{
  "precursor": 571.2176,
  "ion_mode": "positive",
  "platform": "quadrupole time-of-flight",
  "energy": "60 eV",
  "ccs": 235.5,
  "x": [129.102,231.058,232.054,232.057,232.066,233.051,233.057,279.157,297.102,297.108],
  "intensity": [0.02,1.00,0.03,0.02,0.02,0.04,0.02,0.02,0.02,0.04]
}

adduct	[2M+Na]+
formula	C15H18N2OS
fragments	231.058 C12H11N2OS+
rdbe	8
smiles	O=C(NC(c1nccs1)C1CC1)C1CC2C=CC1C2
